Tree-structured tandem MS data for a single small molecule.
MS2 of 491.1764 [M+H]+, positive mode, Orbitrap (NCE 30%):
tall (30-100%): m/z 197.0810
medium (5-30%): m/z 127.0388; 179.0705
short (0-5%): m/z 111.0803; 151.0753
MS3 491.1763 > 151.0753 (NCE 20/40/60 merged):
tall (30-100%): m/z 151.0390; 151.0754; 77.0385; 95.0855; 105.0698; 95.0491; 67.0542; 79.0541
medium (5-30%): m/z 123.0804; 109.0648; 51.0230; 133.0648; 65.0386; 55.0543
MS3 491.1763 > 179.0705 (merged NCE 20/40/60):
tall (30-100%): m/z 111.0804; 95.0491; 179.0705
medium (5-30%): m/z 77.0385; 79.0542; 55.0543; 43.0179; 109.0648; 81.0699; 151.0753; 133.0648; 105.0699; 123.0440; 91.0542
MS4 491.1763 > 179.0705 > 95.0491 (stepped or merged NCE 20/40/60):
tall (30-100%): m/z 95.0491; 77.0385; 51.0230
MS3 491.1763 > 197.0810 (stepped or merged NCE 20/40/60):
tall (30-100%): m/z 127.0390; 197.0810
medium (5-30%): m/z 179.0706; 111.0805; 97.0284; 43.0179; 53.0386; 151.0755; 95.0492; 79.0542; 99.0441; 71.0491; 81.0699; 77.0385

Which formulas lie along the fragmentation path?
C21H31O13+ -(C12H20O11)-> C9H11O2+
C21H31O13+ -(C11H20O10)-> C10H11O3+ -(C4H4O2)-> C6H7O+
C21H31O13+ -(C11H18O9)-> C10H13O4+
{"formula": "C21H30O13", "class": "Organic oxygen compounds > Organooxygen compounds > Carbohydrates and carbohydrate conjugates", "name": "6'-O-beta-D-Apiofuranosylsweroside", "smiles": "C=CC1C(OC2OC(COC3OCC(O)(CO)C3O)C(O)C(O)C2O)OC=C2C(=O)OCCC21", "main_family": "Caprifoliaceae"}
